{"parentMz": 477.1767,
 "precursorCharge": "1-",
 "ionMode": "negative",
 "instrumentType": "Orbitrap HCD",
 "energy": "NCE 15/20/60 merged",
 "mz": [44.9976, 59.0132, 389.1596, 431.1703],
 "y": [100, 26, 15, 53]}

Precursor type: [M+HCOO]-. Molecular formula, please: C23H28O8. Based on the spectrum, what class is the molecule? Prenol lipids. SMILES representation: COC(=O)C1CC(OC(C)=O)C(=O)C2C1(C)CCC1C(=O)OC(c3ccoc3)CC12C. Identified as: Salvinorin A.
